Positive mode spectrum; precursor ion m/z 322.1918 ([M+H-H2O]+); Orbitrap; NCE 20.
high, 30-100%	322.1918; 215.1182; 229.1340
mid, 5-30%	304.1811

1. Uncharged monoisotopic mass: 339.1947
2. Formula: C20H25N3O2
